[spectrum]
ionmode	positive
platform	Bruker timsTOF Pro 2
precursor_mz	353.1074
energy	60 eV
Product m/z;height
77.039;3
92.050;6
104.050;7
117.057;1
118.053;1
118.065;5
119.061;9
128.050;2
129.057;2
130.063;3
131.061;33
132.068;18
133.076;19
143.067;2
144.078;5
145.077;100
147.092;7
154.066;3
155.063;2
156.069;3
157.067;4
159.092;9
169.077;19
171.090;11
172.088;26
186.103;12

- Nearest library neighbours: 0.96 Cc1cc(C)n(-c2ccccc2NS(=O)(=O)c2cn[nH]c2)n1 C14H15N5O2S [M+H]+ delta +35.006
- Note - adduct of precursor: [M+H]+
- What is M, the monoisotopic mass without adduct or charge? 352.0994
- Which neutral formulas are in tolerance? C9H18FN8O2PS (+1.7 ppm), C18H16N4O2S (+2.1 ppm), C13H22FN2O4PS (-5.9 ppm), C18H21FO2S2 (+9.7 ppm); 113 CHNOPSFCl formulas within 10 ppm
- Which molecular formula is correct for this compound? C18H16N4O2S
- Which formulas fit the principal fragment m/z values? 186.103 C11H12N3+; 172.088 C10H10N3+; 169.077 C11H9N2+; 159.092 C10H11N2+; 156.069 C10H8N2+; 104.050 C7H6N+; 92.050 C6H6N+
- Which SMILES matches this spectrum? Cc1cc(C)n(-c2ccccc2NS(=O)(=O)c2cccc(C#N)c2)n1
